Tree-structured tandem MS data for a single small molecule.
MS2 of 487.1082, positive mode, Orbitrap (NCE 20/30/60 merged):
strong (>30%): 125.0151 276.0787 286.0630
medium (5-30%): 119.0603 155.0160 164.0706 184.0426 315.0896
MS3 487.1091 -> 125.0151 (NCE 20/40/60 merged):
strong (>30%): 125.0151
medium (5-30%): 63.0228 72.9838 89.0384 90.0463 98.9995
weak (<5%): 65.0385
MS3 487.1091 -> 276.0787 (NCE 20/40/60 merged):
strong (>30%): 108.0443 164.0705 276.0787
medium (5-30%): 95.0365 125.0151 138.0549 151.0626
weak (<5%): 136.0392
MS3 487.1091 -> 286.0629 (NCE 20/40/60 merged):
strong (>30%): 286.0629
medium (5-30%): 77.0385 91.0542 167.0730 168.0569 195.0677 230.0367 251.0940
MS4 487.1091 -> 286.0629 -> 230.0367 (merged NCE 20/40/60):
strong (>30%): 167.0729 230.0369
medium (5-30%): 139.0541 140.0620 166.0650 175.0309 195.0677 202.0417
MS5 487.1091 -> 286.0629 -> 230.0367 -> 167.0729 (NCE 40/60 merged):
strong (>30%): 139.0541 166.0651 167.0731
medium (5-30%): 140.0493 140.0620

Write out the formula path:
C24H24ClN2O5S+ -(C17H18N2O5S)-> C7H6Cl+
C24H24ClN2O5S+ -(C8H11NO3S)-> C16H13ClNO2+
{"adduct": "[M+H]+", "formula": "C24H23ClN2O5S", "name": "2-{(4-chlorobenzyl)[(4-methylphenyl)sulfonyl]amino}-N-(2,3-dihydro-1,4-benzodioxin-6-yl)acetamide", "smiles": "Clc1ccc(CN(CC(=O)Nc2ccc3c(c2)OCCO3)S(=O)(=O)c2ccc(C)cc2)cc1"}
